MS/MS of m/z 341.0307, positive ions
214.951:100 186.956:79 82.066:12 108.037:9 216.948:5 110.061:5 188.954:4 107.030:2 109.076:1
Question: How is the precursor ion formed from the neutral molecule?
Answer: [M+H]+
Question: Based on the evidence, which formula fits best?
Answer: C14H14BrFN2O2
Question: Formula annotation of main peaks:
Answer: 214.951 C8H5BrFO+; 186.956 C7H5BrF+; 108.037 C7H5F+; 82.066 C5H8N+
Question: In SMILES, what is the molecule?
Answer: CCc1nc(CNC(=O)c2cc(F)cc(Br)c2C)co1
Question: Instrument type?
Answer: Bruker timsTOF Pro 2
Question: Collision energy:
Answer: 40 eV
